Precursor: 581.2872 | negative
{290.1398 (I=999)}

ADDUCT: [2M-H]-
FORMULA: C16H21NO4
PRECURSOR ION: C32H41N2O8-
FRAGMENTS: 290.1398 C16H20NO4-
INSTRUMENT: Bruker timsTOF Pro 2
COLLISION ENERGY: 20 eV
CCS: 252.1
